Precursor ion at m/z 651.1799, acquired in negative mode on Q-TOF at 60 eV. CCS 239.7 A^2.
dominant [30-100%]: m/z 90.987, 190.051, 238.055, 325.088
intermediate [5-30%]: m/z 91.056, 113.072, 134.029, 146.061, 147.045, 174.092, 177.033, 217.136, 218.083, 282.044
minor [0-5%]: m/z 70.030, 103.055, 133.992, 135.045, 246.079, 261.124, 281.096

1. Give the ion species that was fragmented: [2M-H]-
2. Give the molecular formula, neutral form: C14H18N2O5S
3. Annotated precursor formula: C28H35N4O10S2-
4. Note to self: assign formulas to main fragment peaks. 238.055 C11H12NO3S-, 190.051 C10H8NO3-, 90.987 C2H3O2S-
5. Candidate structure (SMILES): CN1CCC(C(=O)NCCc2ccc(C(=O)O)cc2)S1(=O)=O
